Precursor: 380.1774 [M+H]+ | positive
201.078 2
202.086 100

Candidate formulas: C22H22FN3O2 (+1.4 ppm), C14H29N5O3S2 (-2.8 ppm), C20H27FNO3P (-3.0 ppm), C25H21N3O (+4.4 ppm); 39 CHNOPSFCl formulas within 5 ppm. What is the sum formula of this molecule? C22H22FN3O2. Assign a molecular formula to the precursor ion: C22H23FN3O2+. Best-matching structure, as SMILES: COCCn1cc(C(=O)NCCc2c[nH]c3ccc(F)cc23)c2ccccc21. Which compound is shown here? N-[2-(5-fluoro-1H-indol-3-yl)ethyl]-1-(2-methoxyethyl)-1H-indole-3-carboxamide. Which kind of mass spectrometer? Orbitrap ID-X. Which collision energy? NCE 20%.
